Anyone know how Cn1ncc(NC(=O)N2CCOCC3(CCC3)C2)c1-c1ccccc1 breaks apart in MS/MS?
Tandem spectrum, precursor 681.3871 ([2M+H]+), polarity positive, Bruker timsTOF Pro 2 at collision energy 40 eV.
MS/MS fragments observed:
strong (>30%): 341.1978
medium (5-30%): 142.1228 200.0818
